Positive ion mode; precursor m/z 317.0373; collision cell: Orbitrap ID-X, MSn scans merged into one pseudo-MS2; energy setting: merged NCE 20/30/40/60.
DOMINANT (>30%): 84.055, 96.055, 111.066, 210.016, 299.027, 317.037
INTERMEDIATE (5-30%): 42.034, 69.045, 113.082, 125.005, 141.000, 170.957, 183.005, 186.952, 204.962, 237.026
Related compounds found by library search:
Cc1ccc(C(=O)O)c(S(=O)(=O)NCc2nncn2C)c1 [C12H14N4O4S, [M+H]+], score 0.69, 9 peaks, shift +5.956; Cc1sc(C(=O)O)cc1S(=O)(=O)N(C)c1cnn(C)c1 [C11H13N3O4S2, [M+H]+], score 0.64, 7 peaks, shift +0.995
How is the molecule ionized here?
[M+H]+
So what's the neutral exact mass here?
316.0300
Possible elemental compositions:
C10H12N4O4S2 (+0.1 ppm), C7H8ClF3N6O3 (+0.5 ppm), C11H18Cl2O4S (-0.8 ppm), C12H10ClF5O2 (+3.4 ppm), C12H13ClN2O4S (+5.0 ppm); 43 CHNOPSFCl formulas within 5 ppm
Neutral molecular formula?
C10H12N4O4S2
Losses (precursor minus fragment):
H2O (water) to 299.027
Compute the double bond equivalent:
7
SMILES:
Cc1csc(C(=O)O)c1S(=O)(=O)NCc1nncn1C
